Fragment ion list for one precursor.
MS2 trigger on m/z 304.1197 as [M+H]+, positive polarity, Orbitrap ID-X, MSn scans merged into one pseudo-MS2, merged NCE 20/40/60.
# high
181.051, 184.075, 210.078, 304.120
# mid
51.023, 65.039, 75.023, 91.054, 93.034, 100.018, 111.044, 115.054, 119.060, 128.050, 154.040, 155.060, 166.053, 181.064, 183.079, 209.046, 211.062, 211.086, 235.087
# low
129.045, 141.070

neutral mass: 303.1120
precursor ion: C17H14N5O+
fragments: 211.062 C11H7N4O+; 210.078 C11H8N5+; 181.051 C10H5N4+; 93.034 C6H5O+; 65.039 C5H5+
formula: C17H13N5O
rdbe: 14
class: Benzene and substituted derivatives / Diphenylethers
groups: benzene ring; pyrazole; pyrimidine
smiles: c1(Oc2ccccc2)ccc(-c2[nH]nc3ncnc(N)c23)cc1
